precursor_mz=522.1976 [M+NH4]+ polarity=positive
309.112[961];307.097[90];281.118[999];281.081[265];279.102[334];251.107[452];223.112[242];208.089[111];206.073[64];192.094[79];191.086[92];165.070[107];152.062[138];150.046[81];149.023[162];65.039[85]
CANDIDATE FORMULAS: C23H28ClF3N2O5 (-0.2 ppm), C20H31F3O9S (-0.6 ppm), C25H28O11 (+1.2 ppm), C19H30ClN6O6P (-3.0 ppm), C28H18F2N8 (+3.0 ppm); 215 CHNOPSFCl formulas within 5 ppm
FORMULA: C25H28O11
FRAGMENTS: 309.112 C19H17O4+; 281.118 C18H17O3+; 281.081 C17H13O4+; 279.102 C18H15O3+; 251.107 C17H15O2+
NP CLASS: Shikimates and Phenylpropanoids; Lignans; Neolignans
SMILES: COc1cc(C(O)CCOC2OC(CO)C(O)C(O)C2O)cc2cc(-c3ccc4c(c3)OCO4)oc12
REPORTED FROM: Styrax obassis
INSTRUMENT: Orbitrap ID-X, MSn scans merged into one pseudo-MS2
COLLISION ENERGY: NCE 20/40/45/60 merged
